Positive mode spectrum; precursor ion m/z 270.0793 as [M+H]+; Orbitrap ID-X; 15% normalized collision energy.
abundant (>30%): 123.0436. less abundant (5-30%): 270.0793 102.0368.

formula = C12H15NO4S
smiles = Cc1cc(C(=O)NC2(C(=O)O)CCSC2)c(C)o1
